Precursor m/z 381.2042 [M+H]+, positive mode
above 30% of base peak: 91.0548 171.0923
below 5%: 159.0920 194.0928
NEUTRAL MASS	380.1961
FORMULA	C20H24N6O2
FRAGMENTS	194.0928 C9H12N3O2+, 171.0923 C11H11N2+, 159.0920 C10H11N2+, 91.0548 C7H7+
SMILES	Cc1noc(C2CCCN(C(=O)NCc3cnn(Cc4ccccc4)c3)C2)n1
INSTRUMENT	Bruker timsTOF Pro 2
COLLISION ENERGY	20/40/60 eV combined
CCS	186.6
